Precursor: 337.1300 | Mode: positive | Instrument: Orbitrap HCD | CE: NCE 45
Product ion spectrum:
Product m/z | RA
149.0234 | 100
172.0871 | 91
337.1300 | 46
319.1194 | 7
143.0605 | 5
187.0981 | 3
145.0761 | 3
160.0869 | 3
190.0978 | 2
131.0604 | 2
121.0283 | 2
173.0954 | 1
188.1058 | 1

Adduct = [M+H]+
Formula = C18H16N4O3
Smiles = Cn1cc(-c2ccc(CNC(=O)c3ccc4c(c3)OCO4)cn2)cn1
